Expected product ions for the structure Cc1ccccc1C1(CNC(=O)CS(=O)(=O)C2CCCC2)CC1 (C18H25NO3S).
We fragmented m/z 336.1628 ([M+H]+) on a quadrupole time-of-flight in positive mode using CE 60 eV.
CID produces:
strong (>30%): 128.0641 117.0728 115.0535 91.0546
medium (5-30%): 162.1282 160.1105 132.0754 131.0706 130.0714 117.0694 105.0702 91.0421
Ion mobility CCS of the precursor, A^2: 181.1
